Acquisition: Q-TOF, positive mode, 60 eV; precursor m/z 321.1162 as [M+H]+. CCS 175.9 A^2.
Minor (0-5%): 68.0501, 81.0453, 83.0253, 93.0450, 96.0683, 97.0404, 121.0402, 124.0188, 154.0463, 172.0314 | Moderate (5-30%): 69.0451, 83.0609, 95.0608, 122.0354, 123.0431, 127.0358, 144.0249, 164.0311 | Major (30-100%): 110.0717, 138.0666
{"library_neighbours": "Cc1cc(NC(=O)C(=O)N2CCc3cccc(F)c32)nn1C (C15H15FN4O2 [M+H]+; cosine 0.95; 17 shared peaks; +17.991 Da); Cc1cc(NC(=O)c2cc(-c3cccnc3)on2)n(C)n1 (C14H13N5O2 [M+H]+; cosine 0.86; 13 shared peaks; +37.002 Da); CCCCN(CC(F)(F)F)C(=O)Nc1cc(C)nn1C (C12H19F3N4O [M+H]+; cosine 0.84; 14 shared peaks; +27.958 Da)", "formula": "C15H14F2N4O2", "fragments": "164.0311 C9H4F2N+; 144.0249 C9H3FN+; 138.0666 C6H8N3O+; 127.0358 C7H5F2+; 110.0717 C5H8N3+; 95.0608 C5H7N2+; 83.0609 C4H7N2+; 69.0451 C3H5N2+", "rdbe": "10", "smiles": "Cc1cc(NC(=O)C(=O)N2CCc3c(F)cc(F)cc32)nn1C"}
